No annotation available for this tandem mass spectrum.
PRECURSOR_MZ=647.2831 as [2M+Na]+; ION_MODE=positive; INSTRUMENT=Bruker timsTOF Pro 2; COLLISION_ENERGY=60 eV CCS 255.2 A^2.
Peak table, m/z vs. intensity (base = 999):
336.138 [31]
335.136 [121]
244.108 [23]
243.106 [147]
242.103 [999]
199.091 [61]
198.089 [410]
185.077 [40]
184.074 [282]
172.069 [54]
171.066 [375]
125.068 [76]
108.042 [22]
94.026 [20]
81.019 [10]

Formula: C18H20N2O3
Smiles: NC(=O)CCCNC(=O)C(Oc1ccccc1)c1ccccc1
